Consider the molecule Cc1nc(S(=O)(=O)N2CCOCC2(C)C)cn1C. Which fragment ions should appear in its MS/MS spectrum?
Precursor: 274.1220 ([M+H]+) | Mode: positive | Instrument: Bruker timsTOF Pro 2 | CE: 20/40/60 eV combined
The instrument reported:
strong (>30%): 159.0230 [C5H7N2O2S+] 202.0654 [C7H12N3O2S+]
medium (5-30%): 95.0609 [C5H7N2+] 143.0280 [C5H7N2OS+] 274.1228 [C11H20N3O3S+]
weak (<5%): 84.0817 [C5H10N+] 98.0969 [C6H12N+] 101.0174 [C3H5N2S+] 114.0917 [C6H12NO+] 115.0328 [C4H7N2S+] 115.0996 [C6H13NO+] 177.0336
